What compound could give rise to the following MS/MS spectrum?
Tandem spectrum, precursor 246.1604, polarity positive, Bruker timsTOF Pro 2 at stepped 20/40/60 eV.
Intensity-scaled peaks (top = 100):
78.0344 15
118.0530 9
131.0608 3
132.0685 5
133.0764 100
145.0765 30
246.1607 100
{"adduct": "[M+H]+", "formula": "C14H19N3O", "smiles": "n1c(C)c(CNC2CCOCC2)n2ccccc12"}
